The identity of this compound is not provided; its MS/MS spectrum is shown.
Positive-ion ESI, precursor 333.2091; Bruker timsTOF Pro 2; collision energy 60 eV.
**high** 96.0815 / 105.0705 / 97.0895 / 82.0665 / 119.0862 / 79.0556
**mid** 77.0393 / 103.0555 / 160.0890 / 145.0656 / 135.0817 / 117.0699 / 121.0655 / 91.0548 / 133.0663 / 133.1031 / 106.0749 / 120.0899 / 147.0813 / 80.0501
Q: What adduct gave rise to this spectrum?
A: [M+H]+
Q: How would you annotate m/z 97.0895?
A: C6H11N+
Q: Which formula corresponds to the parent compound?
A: C18H25FN4O
Q: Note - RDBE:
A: 8
Q: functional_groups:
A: tertiary amine; benzene ring; piperidine
Q: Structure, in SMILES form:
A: Cc1cccc(C)c1OC1CCN(Cc2ncnn2CCF)CC1
